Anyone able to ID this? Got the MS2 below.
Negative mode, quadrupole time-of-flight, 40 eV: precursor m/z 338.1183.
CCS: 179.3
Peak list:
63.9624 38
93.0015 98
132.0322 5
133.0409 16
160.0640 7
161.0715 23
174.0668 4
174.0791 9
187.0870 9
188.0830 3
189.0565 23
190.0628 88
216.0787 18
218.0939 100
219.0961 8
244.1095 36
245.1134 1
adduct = [M-H]-
formula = C15H21N3O4S
smiles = CCn1c(=O)[nH]c2ccc(C(=O)N(C)CCS(=O)(=O)CC)cc21
